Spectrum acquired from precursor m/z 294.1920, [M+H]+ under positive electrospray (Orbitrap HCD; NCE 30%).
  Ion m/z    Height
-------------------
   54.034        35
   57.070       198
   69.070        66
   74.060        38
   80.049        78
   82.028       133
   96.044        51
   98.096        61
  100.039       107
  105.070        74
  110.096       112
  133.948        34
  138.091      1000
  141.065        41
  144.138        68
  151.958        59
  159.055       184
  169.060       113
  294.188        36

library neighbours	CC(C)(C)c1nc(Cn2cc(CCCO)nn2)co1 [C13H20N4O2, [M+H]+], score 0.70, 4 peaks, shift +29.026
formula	C14H23N5O2
precursor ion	C14H24N5O2+
fragments	138.091 C8H12NO+, 110.096 C7H12N+, 82.028 C4H4NO+, 80.049 C5H6N+, 57.070 C4H9+
diagnostic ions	57.070 = butyl cation
smiles	COCC(N)Cc1cn(Cc2coc(C(C)(C)C)n2)nn1
